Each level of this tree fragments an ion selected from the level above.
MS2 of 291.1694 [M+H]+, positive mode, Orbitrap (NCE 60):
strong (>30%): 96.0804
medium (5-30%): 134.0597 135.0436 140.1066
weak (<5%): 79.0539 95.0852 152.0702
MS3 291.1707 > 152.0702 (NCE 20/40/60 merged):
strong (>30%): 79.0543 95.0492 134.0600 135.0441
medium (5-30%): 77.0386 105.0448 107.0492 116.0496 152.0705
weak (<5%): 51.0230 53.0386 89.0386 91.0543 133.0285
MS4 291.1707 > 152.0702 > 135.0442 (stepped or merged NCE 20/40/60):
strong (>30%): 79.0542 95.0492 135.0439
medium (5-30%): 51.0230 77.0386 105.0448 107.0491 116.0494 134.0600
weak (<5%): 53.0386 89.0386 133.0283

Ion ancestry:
C16H23N2O3+ -(C8H13NO)-> C8H10NO2+ -(H3N)-> C8H7O2+
FORMULA: C16H22N2O3
SMILES: O=C(CCC1CCCNC1)NCc1ccccc1C(=O)O
